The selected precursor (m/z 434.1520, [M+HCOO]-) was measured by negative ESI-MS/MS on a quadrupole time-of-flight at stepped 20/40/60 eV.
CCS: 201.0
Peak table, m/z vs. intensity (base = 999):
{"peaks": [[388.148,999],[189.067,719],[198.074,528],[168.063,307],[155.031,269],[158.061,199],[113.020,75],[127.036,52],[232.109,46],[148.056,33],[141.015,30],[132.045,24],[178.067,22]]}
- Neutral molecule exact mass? 389.1551
- Molecular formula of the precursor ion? C21H22F2N3O5-
- What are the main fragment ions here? 388.148 C20H20F2N3O3-; 198.074 C10H10F2NO-; 189.067 C10H9N2O2-; 168.063 C9H8F2N-; 155.031 C8H5F2O-
- The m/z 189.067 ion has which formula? C10H9N2O2-
- Can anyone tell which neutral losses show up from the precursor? CH2O2 (formic acid from the adduct) to 388.148
- Which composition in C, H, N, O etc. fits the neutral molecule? C20H21F2N3O3
- What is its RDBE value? 11
- Identify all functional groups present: amide, urea, benzene ring, morpholine, aryl fluoride
- Propose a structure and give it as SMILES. CNC(=O)c1ccc(CNC(=O)N2CCOC(c3ccc(F)c(F)c3)C2)cc1
